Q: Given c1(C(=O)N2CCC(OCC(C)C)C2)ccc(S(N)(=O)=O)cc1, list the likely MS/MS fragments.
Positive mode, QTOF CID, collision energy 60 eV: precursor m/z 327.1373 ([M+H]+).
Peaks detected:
75.023: 100 C6H3+, 121.029: 51, 184.010: 39, 120.045: 37 C7H6NO+, 93.034: 36, 138.985: 30 C6H3O2S+, 92.050: 24 C6H6N+, 74.016: 21 C6H2+, 108.045: 14 C6H6NO+, 109.029: 10 C6H5O2+, 156.012: 8 C6H6NO2S+, 65.039: 7 C5H5+, 104.026: 6 C7H4O+, 73.008: 4 C6H+, 90.035: 3 C6H4N+, 107.013: 2 C6H3O2+
CCS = 184.9
